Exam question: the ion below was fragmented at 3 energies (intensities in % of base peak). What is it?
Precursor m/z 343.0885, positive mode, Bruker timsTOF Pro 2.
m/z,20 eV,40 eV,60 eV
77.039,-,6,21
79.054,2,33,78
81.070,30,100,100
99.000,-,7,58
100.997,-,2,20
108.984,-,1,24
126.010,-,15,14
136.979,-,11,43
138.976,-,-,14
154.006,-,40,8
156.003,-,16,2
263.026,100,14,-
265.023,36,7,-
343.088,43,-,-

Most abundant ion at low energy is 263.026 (C9H12ClN2O3S+); at high energy it is 81.070 (C6H9+).
How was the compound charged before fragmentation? [M+H]+
Molecular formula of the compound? C15H19ClN2O3S
Structure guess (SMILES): CN(C)S(=O)(=O)c1cc(C(=O)NC2(C)CC=CC2)ccc1Cl
